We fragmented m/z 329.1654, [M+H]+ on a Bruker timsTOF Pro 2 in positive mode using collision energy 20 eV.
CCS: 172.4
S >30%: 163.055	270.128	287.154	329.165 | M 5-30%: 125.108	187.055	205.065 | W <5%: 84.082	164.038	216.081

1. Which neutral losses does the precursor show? C2H2O (ketene) to 287.154
2. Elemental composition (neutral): C14H24N4O3S
3. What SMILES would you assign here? CC(=O)NC1CCCN(S(=O)(=O)c2cn[nH]c2C(C)(C)C)C1
